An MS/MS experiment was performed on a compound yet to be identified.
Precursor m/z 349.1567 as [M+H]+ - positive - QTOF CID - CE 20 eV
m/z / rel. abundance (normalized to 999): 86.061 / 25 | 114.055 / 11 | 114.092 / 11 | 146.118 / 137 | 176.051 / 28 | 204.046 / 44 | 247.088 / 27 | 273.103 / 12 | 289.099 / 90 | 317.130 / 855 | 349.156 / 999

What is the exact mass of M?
348.1485
Formula, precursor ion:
C18H22FN2O4+
For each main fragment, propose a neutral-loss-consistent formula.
317.130 C17H18FN2O3+; 289.099 C15H14FN2O3+; 204.046 C11H7FNO2+; 146.118 C7H16NO2+
Which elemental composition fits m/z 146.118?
C7H16NO2+
What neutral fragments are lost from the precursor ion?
CH4O (methanol) to 317.130
Which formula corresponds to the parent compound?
C18H21FN2O4
Unsaturation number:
9
Substructure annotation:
amide, methoxy, benzene ring, morpholine, aryl fluoride
Report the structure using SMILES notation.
COCCC1COCCN1C(=O)Cc1coc(-c2ccc(F)cc2)n1
